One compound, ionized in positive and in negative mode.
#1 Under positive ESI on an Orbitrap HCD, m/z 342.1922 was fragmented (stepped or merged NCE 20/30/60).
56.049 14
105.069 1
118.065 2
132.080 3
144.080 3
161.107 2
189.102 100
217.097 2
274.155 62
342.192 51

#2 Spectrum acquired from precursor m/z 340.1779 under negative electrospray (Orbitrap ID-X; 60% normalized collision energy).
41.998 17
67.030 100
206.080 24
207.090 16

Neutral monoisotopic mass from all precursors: 341.1849 from 342.1922 as [M+H]+, 341.1852 from 340.1779 as [M-H]-.
Which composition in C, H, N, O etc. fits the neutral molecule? C18H23N5O2. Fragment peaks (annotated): from the [M-H]- precursor, 67.030 C3H3N2-, 41.998 CNO-. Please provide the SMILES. Cc1ccc(N2CCN(CC(=O)NCCCn3ccnc3)C2=O)cc1.
